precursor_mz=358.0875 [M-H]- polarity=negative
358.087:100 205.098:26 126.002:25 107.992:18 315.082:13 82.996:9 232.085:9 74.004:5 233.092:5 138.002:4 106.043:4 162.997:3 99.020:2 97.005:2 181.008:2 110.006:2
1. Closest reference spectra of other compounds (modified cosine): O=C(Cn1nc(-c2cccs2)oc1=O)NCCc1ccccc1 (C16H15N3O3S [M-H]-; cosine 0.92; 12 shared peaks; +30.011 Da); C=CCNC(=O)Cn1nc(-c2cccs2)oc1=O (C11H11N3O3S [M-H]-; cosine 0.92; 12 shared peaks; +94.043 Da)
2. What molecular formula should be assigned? C17H17N3O4S
3. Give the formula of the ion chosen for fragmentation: C17H16N3O4S-
4. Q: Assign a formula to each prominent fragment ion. 82.996 C4H3S-
5. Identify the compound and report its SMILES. COc1ccc(CCNC(=O)Cn2nc(-c3cccs3)oc2=O)cc1
6. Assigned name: N-[2-(4-methoxyphenyl)ethyl]-2-[2-oxo-5-(thiophen-2-yl)-2,3-dihydro-1,3,4-oxadiazol-3-yl]acetamide
7. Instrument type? Bruker timsTOF Pro 2
8. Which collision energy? stepped 20/40/60 eV
9. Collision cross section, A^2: 184.9
